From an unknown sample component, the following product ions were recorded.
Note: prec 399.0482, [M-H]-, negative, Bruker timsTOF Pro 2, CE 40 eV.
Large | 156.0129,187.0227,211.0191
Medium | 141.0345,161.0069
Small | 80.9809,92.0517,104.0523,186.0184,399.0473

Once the [M-H]- adduct is accounted for, M = 399.0482 + 1.0073 = 400.0555 Da.
The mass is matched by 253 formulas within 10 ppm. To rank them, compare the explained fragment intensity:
C17H10F2N6O2S +0.2 ppm, 100%
C13H15F3N2O7S +0.7 ppm, 100%
C19H16N2O4S2 +0.8 ppm, 100%
Fragment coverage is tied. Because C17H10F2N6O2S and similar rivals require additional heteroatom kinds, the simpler C19H16N2O4S2 is chosen (+0.8 ppm; RDBE 13).
My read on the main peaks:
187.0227 C11H7OS-, loss of C8H8N2O3S
156.0129 C6H6NO2S-, loss of C13H9NO2S
80.9809 C4HS-, loss of C15H14N2O4S
Fragments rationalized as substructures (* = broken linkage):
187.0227 *c1cc2c(s1)-c1ccccc1OC2
156.0129 *c1ccc(S(N)(=O)=O)cc1
So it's NS(=O)(=O)c1ccc(CNC(=O)c2cc3c(s2)-c2ccccc2OC3)cc1, which fits C19H16N2O4S2.
